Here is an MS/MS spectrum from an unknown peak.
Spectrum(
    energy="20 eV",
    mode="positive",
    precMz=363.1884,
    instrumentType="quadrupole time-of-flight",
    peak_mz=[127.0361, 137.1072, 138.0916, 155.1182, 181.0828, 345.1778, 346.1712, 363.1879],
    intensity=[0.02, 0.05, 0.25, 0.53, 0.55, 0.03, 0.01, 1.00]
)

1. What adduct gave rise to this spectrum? [M+H]+
2. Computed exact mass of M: 362.1806
3. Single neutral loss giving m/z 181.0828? C9H14N2O2
4. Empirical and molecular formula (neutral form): C20H24F2N2O2
5. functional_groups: amide, lactam, benzene ring, aryl fluoride
6. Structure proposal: C1CCCC1(C(=O)NC1CCC(=O)NC12CCC2)c1cc(F)cc(F)c1
